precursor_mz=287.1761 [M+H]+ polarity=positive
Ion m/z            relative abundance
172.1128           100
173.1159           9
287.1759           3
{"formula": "C17H22N2O2", "fragments": "172.1128 C12H14N+", "name": "N-[1-(1-methyl-1H-indol-3-yl)propan-2-yl]oxolane-3-carboxamide", "smiles": "CC(Cc1cn(C)c2ccccc12)NC(=O)C1CCOC1", "instrument": "Bruker timsTOF Pro 2", "collision_energy": "20 eV", "ccs": "165.2"}
